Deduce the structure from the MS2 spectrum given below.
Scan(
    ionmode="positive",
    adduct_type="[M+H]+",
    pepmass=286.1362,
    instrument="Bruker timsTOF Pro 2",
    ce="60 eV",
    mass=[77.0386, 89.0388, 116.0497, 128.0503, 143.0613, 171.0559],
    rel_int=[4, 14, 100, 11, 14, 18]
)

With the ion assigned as [M+H]+, the free molecule has mass 286.1362 - 1.0073 = 285.1289.
How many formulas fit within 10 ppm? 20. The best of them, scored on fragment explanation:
C13H17F2N3O2 +0.1 ppm, 100%
C14H21FNO2P -1.6 ppm, 100%
C16H16FN3O +4.1 ppm, 100%
Fragment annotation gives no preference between C16H16FN3O and C13H17F2N3O2; C16H16FN3O is the formula (+4.1 ppm, RDBE 10).
Fragments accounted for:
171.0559 C10H7N2O+, loss of C6H10FN
128.0503 C6H7FNO+, loss of C10H10N2
77.0386 C6H5+, loss of C10H12FN3O; phenyl
Identified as O=C(c1c[nH]c(-c2ccccc2)n1)N1CC2C(CF)C2C1 (molecular formula C16H16FN3O).
